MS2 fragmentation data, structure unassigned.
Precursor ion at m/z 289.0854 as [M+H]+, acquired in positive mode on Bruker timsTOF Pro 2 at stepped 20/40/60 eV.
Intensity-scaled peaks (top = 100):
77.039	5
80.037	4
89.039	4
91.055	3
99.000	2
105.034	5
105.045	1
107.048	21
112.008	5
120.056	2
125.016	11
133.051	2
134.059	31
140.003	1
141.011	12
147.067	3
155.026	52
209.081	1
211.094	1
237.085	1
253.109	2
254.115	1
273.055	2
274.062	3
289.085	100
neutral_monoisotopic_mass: 288.0778. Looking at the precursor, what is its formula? C14H14ClN4O+. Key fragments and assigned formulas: 155.026 C8H8ClO+; 134.059 C8H8NO+; 107.048 C7H7O+. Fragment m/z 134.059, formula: C8H8NO+. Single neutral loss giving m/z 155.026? C6H6N4. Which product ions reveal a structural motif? 125.016 = chlorobenzyl; 91.055 = benzyl/tropylium; 77.039 = phenyl. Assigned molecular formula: C14H13ClN4O. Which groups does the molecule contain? methoxy; aniline nitrogen; benzene ring; pyridine; pyrazole; aryl chloride. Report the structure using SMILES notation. COc1cc(CNc2cnc3[nH]ncc3c2)ccc1Cl. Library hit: N-[(4-chloro-3-methoxyphenyl)methyl]-1H-pyrazolo[3,4-b]pyridin-5-amine.
